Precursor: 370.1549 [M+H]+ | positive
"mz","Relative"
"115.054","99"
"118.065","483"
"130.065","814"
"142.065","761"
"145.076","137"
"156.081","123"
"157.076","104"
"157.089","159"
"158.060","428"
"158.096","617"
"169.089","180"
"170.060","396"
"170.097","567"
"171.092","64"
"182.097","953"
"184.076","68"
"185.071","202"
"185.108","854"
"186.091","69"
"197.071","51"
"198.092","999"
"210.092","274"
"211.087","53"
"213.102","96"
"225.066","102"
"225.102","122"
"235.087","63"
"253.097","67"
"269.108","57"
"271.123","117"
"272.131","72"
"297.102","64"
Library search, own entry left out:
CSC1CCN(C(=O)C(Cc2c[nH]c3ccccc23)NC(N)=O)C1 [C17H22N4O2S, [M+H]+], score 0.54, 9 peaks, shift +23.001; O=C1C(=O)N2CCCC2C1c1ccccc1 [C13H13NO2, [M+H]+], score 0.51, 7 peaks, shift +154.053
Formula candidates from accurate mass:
C23H19N3O2 (-0.3 ppm), C18H22F3N3S (-2.8 ppm), C12H21F2N5O6 (+4.4 ppm); 38 CHNOPSFCl formulas within 5 ppm
Give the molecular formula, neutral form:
C23H19N3O2
Which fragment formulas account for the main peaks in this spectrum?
198.092 C13H12NO+; 185.108 C12H13N2+; 182.097 C13H12N+; 142.065 C10H8N+; 130.065 C9H8N+
Instrument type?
Orbitrap ID-X
CE:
NCE 60%
